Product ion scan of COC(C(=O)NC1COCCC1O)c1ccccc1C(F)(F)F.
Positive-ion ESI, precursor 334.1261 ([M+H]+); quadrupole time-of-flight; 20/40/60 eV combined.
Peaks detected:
334.127 47 C15H19F3NO4+
316.117 8 C15H17F3NO3+
314.120 5 C15H18F2NO4+
302.100 8 C14H15F3NO3+
284.090 11 C14H13F3NO2+
282.095 4
274.105 27 C13H15F3NO2+
254.080 4
226.085 5 C14H12NO2+
189.053 100 C9H8F3O+
159.042 46 C8H6F3+
155.031 44
154.047 4
141.052 3
127.036 24
109.045 6
CCS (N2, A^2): 168.7
